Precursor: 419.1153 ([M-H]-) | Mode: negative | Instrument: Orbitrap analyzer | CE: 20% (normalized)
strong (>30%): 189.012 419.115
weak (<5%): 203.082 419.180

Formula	C20H19F3N4OS
Smiles	c1c(N2CCN(C(=O)CSc3nc4ccccc4[nH]3)CC2)cccc1C(F)(F)F
